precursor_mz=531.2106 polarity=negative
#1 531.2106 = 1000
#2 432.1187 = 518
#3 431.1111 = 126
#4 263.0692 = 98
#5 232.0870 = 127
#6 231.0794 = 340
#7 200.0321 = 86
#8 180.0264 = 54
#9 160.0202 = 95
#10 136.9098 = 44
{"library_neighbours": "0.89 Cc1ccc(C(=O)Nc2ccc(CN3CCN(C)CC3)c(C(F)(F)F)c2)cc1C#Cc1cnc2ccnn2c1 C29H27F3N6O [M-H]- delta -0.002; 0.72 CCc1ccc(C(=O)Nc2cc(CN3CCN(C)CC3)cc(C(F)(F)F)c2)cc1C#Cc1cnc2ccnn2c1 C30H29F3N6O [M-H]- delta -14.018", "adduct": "[M-H]-", "neutral_mass": "532.2198", "formula": "C29H27F3N6O", "precursor_ion": "C29H26F3N6O-", "smiles": "Cc1ccc(C(=O)Nc2ccc(CN3CCN(C)CC3)c(C(F)(F)F)c2)cc1C#Cc1cnc2[nH]ncc2c1", "instrument": "Orbitrap ID-X, MSn scans merged into one pseudo-MS2", "collision_energy": "NCE 20/40/45/60 merged"}
